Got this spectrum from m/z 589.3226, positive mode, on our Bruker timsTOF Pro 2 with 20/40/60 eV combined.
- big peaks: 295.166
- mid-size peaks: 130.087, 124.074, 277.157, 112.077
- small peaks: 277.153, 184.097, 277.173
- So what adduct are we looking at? [2M+H]+
- Formula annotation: C15H22N2O4
- Note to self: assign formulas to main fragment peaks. 295.166 C15H23N2O4+; 130.087 C6H12NO2+; 124.074 C7H10NO+
- Assigned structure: C1CC(C(=O)O)CN(C(=O)CC(C)c2c(C)noc2C)C1
